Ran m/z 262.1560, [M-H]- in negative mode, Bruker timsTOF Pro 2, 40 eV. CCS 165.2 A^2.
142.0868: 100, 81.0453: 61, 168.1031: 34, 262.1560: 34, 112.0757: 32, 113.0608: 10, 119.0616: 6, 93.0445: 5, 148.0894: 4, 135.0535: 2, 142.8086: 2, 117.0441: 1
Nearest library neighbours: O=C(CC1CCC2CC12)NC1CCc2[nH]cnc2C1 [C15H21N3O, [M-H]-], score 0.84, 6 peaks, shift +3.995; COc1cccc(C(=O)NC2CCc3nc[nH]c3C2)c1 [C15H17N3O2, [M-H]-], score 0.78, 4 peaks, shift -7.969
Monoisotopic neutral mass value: 263.1634
Neutral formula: C14H21N3O2
Equivalents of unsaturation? 6
Structure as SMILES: CC1(C(=O)NC2CCc3[nH]cnc3C2)CCCOC1
